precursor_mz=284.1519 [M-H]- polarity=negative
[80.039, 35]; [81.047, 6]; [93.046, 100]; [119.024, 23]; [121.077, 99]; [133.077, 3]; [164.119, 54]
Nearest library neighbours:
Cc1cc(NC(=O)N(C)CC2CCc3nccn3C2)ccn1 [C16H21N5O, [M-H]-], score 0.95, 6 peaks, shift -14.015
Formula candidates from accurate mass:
C15H19N5O (+0.8 ppm), C13H24N3O2P (-5.0 ppm), C8H24N5O4P (+9.1 ppm); 15 CHNOPSFCl formulas within 10 ppm
Molecular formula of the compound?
C15H19N5O
In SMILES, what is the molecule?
CN(CC1CCc2nccn2C1)C(=O)Nc1ccncc1
Instrument:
Bruker timsTOF Pro 2
Energy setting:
40 eV
CCS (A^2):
172.7
